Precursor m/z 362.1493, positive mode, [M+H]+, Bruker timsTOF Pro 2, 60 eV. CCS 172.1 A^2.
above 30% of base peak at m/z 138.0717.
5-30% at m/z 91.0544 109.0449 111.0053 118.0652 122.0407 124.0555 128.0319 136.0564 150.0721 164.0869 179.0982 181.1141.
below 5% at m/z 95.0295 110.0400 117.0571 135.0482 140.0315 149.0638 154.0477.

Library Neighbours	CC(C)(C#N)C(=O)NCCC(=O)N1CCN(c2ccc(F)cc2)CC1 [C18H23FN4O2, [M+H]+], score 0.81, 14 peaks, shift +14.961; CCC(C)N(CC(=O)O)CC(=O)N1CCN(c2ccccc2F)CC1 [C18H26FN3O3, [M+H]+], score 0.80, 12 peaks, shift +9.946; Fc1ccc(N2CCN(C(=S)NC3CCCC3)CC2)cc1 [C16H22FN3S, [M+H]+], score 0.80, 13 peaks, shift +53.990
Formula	C16H19F4N3O2
Fragments	181.1141 C10H14FN2+, 138.0717 C8H9FN+, 136.0564 C5H8F2NO+, 128.0319 C3H5F3NO+, 124.0555 C7H7FN+, 118.0652 C8H8N+, 111.0053 C3H2F3O+, 109.0449 C7H6F+
Diagnostic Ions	109.0449 = fluorobenzyl
Smiles	O=C(CC(F)(F)F)NCCC(=O)N1CCN(c2ccc(F)cc2)CC1
Name	3,3,3-trifluoro-N-{3-[4-(4-fluorophenyl)piperazin-1-yl]-3-oxopropyl}propanamide
